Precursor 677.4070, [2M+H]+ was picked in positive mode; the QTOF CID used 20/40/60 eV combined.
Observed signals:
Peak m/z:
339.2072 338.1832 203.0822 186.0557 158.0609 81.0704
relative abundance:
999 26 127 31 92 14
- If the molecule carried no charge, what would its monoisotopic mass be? 338.1994
- Best-matching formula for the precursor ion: C42H53N4O4+
- What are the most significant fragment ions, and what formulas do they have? 339.2072 C21H27N2O2+; 203.0822 C11H11N2O2+; 186.0557 C11H8NO2+; 158.0609 C10H8NO+
- Assign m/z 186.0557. C11H8NO2+
- Composition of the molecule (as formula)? C21H26N2O2
- Count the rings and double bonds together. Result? 10
- Does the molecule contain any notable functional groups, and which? amide; benzene ring; pyridine
- Elucidated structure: O=C(Cc1cc2ccccc2c(=O)[nH]1)NC1CCCCC12CCCC2
- Which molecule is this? 2-(1-oxo-1,2-dihydroisoquinolin-3-yl)-N-{spiro[4.5]decan-6-yl}acetamide
